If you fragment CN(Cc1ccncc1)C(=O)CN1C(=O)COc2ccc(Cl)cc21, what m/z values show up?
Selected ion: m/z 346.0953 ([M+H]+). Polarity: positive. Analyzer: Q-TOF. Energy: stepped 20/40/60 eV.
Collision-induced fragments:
107.061 48
122.084 31
123.092 19
141.011 14
168.022 46
196.017 36
224.011 12
346.096 100
Ion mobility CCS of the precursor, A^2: 177.3
